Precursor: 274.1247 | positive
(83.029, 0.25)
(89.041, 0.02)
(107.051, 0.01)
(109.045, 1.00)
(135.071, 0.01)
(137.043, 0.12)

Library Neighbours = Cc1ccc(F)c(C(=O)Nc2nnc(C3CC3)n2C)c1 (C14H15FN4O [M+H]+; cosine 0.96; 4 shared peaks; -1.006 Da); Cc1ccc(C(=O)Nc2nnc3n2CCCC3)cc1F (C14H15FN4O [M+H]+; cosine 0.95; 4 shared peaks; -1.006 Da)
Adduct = [M+H-H2O]+
Neutral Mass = 291.1271
Candidate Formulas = C16H18FNO3 (+3.1 ppm), C16H21NO2S (-4.5 ppm), C11H19ClFN5O (+6.1 ppm), C11H21N3O4S (+9.3 ppm); 22 CHNOPSFCl formulas within 10 ppm
Formula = C16H18FNO3
Precursor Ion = C16H17FNO2+
Groups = carboxylic acid; amide; benzene ring; piperidine; aryl fluoride
Smiles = Cc1cc(F)ccc1C(=O)N1CCC2(CC1)CC2C(=O)O
Instrument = Bruker timsTOF Pro 2
Collision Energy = 60 eV
Ccs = 156.2
